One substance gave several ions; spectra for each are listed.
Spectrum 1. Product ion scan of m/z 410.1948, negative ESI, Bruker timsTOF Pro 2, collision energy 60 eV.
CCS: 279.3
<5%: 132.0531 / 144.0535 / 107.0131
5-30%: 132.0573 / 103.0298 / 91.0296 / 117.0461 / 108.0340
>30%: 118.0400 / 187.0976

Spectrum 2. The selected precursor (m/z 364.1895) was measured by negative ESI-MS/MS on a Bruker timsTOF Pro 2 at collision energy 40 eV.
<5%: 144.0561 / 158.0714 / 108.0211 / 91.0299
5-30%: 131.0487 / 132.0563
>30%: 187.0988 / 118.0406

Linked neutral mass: 365.1966 from 410.1948 as [M+HCOO]-, 365.1968 from 364.1895 as [M-H]-
Elemental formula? C19H23N7O. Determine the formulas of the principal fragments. from the [M-H]- precursor, 187.0988 C10H11N4-, 132.0563 C7H6N3-, 118.0406 C6H4N3-. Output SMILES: c1(NC(=O)N2CCN(c3ccc(C#N)cn3)CC2)cnn(C(C)C2CC2)c1.
